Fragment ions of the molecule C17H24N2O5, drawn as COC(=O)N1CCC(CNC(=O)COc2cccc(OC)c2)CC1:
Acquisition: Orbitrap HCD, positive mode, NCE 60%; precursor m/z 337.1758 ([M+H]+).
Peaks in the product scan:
# tall (above 30% of base peak)
98.0961 [C6H12N+]; 137.0595 [C8H9O2+]
# medium (5-30%)
125.0594 [C7H9O2+]; 109.0645 [C7H9O+]; 42.0336 [C2H4N+]; 165.0546 [C9H9O3+]; 82.0648 [C5H8N+]; 81.0695 [C6H9+]
